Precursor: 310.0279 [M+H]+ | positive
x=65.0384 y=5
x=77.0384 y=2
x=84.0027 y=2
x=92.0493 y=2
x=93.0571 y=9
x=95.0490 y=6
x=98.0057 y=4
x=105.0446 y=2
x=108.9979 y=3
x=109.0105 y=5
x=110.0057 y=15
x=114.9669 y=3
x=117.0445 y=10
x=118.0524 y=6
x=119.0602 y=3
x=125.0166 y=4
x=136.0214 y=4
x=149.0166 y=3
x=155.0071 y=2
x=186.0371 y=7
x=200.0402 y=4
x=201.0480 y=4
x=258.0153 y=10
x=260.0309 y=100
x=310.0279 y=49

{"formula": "C13H9F2N3S2", "smiles": "FC(F)Sc1nnc(-c2cccs2)n1-c1ccccc1", "name": "3-[(difluoromethyl)thio]-4-phenyl-5-(2-thienyl)-4H-1,2,4-triazole", "instrument": "Orbitrap ID-X, MSn scans merged into one pseudo-MS2", "collision_energy": "merged NCE 20/40/45/60"}
